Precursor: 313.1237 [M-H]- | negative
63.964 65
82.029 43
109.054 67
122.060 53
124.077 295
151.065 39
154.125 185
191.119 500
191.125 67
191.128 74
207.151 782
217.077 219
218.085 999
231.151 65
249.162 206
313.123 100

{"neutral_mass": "314.1300", "formula": "C14H22N2O4S", "fragments": "218.085 C9H16NO3S-, 217.077 C9H15NO3S-, 154.125 C9H16NO-, 124.077 C7H10NO-, 109.054 C6H7NO-", "groups": "amide; sulfone", "smiles": "Cc1cc(CS(=O)(=O)C(C)C(=O)NC2CCCCC2)no1", "instrument": "Bruker timsTOF Pro 2", "collision_energy": "20 eV", "ccs": "172.7"}
